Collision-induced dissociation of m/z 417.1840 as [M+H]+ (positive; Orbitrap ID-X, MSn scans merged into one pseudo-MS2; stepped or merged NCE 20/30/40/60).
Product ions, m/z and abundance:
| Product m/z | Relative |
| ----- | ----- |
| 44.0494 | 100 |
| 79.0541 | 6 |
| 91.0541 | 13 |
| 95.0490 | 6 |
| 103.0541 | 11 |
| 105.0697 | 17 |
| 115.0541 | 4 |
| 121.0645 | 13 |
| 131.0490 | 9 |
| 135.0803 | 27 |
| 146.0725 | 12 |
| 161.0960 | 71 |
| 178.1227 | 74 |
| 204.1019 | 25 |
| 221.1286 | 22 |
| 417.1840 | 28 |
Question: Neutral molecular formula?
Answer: C22H28N2O4S
Question: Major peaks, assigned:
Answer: 221.1286 C12H17N2O2+, 204.1019 C12H14NO2+, 178.1227 C11H16NO+, 161.0960 C11H13O+, 135.0803 C9H11O+, 121.0645 C8H9O+, 105.0697 C8H9+, 44.0494 C2H6N+
Question: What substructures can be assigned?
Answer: sulfone, methoxy, urea, benzene ring
Question: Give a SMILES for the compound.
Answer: CCS(=O)(=O)c1ccc(C(C)NC(=O)N2CCCc3cc(OC)ccc3C2)cc1
